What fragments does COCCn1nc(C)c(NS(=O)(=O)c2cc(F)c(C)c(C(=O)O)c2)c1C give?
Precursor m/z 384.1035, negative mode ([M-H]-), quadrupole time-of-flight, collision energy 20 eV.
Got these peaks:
intense (above 30% of base peak): [173.0076 [C7H6FO2S-]; 340.1140 [C15H19FN3O3S-]; 384.1039 [C16H19FN3O5S-]]
moderate (5-30%): [232.0767; 308.0883 [C14H15FN3O2S-]; 172.0003]
faint (below 5%): [282.0712 [C12H13FN3O2S-]]
